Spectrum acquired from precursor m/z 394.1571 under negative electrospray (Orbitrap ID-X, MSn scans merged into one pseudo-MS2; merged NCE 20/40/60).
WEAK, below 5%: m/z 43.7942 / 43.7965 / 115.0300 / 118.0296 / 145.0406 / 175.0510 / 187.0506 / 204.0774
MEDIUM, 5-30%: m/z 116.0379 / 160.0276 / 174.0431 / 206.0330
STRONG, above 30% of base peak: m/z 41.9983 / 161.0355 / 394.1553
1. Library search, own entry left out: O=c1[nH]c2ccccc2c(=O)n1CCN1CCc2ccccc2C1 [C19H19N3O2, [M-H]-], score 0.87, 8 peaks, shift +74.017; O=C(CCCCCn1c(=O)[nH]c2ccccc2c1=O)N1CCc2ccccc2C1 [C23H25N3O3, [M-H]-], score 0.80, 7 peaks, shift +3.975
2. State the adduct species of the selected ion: [M-H]-
3. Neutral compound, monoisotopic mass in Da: 395.1645
4. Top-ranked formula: C22H22FN3O3
5. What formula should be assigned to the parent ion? C22H21FN3O3-
6. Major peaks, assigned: 174.0431 C9H6N2O2-, 161.0355 C8H5N2O2-, 160.0276 C8H4N2O2-, 116.0379 C7H4N2-, 41.9983 CNO-
7. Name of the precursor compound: Ketanserin
8. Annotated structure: n1(CCN2CCC(C(=O)c3ccc(F)cc3)CC2)c(=O)[nH]c2ccccc2c1=O
